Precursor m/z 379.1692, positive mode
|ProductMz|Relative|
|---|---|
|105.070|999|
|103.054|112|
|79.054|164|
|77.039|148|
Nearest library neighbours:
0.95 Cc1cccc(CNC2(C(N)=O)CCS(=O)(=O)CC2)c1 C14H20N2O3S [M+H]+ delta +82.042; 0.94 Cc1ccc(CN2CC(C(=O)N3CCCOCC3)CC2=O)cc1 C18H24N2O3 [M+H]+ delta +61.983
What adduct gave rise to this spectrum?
[M+H]+
Which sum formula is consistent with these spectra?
C19H26N2O4S
Fragment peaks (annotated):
105.070 C8H9+; 103.054 C8H7+; 79.054 C6H7+; 77.039 C6H5+
Identify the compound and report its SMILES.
C1C(N(CC)C(=O)C2CC(=O)N(Cc3ccc(C)cc3)C2)CCS1(=O)=O
Which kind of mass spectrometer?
Bruker timsTOF Pro 2
Which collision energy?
60 eV
Collision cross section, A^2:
186.5
